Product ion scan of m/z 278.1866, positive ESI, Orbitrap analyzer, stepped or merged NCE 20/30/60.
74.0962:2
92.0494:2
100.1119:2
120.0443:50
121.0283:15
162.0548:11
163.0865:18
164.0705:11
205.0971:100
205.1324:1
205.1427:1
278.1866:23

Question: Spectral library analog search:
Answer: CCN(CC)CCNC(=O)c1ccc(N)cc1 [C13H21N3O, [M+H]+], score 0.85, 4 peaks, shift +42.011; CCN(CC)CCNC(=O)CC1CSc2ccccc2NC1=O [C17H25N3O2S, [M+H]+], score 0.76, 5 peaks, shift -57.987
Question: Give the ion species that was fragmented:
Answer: [M+H]+
Question: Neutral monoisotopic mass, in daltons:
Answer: 277.1790
Question: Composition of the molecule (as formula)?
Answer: C15H23N3O2
Question: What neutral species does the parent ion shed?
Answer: C4H11N (diethylamine) to 205.0971
Question: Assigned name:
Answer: N-Acetylprocainamide
Question: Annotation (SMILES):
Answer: CCN(CC)CCNC(=O)c1ccc(NC(C)=O)cc1
